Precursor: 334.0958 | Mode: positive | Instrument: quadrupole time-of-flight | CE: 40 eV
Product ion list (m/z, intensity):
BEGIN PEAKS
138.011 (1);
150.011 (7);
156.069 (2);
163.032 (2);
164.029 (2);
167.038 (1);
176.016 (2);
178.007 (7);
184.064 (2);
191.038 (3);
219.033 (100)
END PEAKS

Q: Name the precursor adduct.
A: [M+H]+
Q: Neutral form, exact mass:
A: 333.0880
Q: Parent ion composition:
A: C16H17ClN3O3+
Q: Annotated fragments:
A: 219.033 C11H8ClN2O+
Q: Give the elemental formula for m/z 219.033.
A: C11H8ClN2O+
Q: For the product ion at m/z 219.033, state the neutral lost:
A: C5H9NO2
Q: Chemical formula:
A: C16H16ClN3O3
Q: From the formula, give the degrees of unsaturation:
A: 10
Q: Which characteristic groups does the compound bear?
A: carboxylic acid; amide; benzene ring; pyrrolidine; pyrazole; aryl chloride
Q: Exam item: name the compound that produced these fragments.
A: (2R)-1-[1-(4-chlorophenyl)-3-methyl-1H-pyrazole-4-carbonyl]pyrrolidine-2-carboxylic acid
Q: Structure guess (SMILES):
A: O=C(c1cn(-c2ccc(Cl)cc2)nc1C)N1CCCC1C(=O)O
